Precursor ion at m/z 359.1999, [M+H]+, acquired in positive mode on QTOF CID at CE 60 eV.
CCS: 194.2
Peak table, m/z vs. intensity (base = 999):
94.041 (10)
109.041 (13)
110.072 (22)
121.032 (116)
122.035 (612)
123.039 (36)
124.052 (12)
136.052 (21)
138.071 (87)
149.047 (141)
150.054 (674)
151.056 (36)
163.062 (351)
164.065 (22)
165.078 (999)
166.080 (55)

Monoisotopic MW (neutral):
358.1917
Which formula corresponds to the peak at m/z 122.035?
C5H4N3O+
Assigned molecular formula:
C18H23FN6O
From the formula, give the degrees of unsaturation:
10
Structure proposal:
CC1CN(C(=O)Nc2cnc(N(C)C)nc2)CCN1c1ccccc1F
